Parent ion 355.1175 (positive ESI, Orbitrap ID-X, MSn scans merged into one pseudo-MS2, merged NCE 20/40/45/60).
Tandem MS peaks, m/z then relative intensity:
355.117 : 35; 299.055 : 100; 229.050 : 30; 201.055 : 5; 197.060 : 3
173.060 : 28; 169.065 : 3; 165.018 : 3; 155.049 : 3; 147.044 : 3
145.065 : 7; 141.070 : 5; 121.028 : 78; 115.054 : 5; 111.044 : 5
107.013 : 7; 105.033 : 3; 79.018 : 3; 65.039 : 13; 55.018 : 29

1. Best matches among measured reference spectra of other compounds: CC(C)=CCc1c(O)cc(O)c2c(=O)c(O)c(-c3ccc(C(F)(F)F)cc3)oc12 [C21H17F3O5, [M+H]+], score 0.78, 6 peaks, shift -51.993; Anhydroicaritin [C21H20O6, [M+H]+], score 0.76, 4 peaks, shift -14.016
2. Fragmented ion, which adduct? [M+H-H2O]+
3. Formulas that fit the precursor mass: C20H20O7 (-0.3 ppm), C15H20F4O6 (+3.2 ppm), C14H29O5PS2 (+3.7 ppm); 59 CHNOPSFCl formulas within 5 ppm
4. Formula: C20H20O7
5. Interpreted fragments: 299.055 C16H11O6+; 229.050 C13H9O4+; 55.018 C3H3O+
6. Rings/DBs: 11
7. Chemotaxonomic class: Flavones
8. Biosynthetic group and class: Shikimates and Phenylpropanoids > Flavonoids > Flavonols
9. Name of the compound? Noricaritin
10. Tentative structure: CC(C)(O)CCc1c(O)cc(O)c2c(=O)c(O)c(-c3ccc(O)cc3)oc12
